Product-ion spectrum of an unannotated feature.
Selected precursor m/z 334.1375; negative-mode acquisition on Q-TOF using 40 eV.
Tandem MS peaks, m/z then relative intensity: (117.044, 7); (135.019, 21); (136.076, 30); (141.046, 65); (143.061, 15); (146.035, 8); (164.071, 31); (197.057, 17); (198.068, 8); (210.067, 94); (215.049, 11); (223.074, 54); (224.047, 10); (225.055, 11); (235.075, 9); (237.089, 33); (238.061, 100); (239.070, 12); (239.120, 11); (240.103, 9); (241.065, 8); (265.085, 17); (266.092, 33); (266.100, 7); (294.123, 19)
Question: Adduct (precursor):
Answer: [M-H]-
Question: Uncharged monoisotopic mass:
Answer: 335.1445
Question: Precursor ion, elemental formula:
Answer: C17H18F2N3O2-
Question: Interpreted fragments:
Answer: 238.061 C13H8N3O2-; 210.067 C12H8N3O-; 141.046 C9H5N2-
Question: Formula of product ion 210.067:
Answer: C12H8N3O-
Question: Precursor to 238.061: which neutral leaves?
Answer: C4H10F2
Question: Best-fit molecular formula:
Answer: C17H19F2N3O2
Question: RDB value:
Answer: 9
Question: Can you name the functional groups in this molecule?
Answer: amide, benzene ring, pyrazole
Question: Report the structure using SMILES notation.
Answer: CCC1CCC(C(=O)Nc2cnn(-c3ccccc3)c2C(F)F)O1
